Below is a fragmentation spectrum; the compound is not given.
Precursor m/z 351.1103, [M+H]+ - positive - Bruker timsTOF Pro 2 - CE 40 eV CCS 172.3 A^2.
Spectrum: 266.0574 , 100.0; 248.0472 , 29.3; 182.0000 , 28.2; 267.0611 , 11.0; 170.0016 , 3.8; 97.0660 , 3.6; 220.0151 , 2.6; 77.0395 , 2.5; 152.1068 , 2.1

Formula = C13H17F3N4O2S
Groups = amide, alcohol, aniline nitrogen, piperidine, trifluoromethyl
Smiles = O=C(NC1CC1)C(O)C1CCN(c2nnc(C(F)(F)F)s2)CC1
Name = N-cyclopropyl-2-hydroxy-2-{1-[5-(trifluoromethyl)-1,3,4-thiadiazol-2-yl]piperidin-4-yl}acetamide
